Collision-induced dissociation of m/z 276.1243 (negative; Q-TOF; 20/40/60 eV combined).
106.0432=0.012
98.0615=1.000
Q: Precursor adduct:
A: [M-H]-
Q: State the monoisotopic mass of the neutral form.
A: 277.1314
Q: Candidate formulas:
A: C15H19NO4 (+0.6 ppm), C8H16F5N5 (-3.6 ppm), C16H20FNS (+5.5 ppm), C8H16FN7O3 (+6.2 ppm), C13H18F3NO2 (+9.4 ppm); 15 CHNOPSFCl formulas within 10 ppm
Q: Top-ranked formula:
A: C15H19NO4
Q: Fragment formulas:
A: 98.0615 C5H8NO-
Q: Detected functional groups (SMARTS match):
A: carboxylic acid; amide; methoxy; benzene ring
Q: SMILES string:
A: C(CN(C)C(=O)C1(C(=O)O)CC1)c1ccccc1OC
